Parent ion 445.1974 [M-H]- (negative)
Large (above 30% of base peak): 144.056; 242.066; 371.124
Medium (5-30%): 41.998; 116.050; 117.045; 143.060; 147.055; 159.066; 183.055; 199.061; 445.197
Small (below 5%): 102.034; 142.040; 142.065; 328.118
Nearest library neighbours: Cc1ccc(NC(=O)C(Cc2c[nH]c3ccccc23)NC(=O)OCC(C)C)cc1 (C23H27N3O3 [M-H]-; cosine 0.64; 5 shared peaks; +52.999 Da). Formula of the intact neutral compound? C24H26N6O3. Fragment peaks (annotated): 371.124 C20H15N6O2-; 242.066 C11H8N5O2-; 199.061 C10H7N4O-; 159.066 C8H7N4-; 144.056 C8H6N3-; 142.040 C8H4N3-; 116.050 C8H6N-; 41.998 CNO-. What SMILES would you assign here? CC(C)(C)OC(=O)NC(Cc1c[nH]c2ccccc12)C(=O)NNc1ncnc2ccccc12. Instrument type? Orbitrap ID-X. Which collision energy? NCE 20/30/60 merged.
